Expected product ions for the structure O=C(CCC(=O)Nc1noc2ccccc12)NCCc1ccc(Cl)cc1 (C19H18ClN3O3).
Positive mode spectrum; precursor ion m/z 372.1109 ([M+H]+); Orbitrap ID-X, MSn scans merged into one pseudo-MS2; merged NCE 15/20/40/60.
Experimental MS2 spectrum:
51.0229, 10%; 77.0385, 21% <C6H5+>; 78.0463, 4% <C6H6+>;
95.0490, 11%; 103.0540, 80% <C8H7+>; 104.0619, 5% <C8H8+>;
105.0446, 3% <C6H5N2+>; 135.0550, 4% <C7H7N2O+>; 139.0307, 87% <C8H8Cl+>;
217.0606, 4% <C11H9N2O3+>; 238.0626, 100% <C12H13ClNO2+>; 372.1106, 5% <C19H19ClN3O3+>
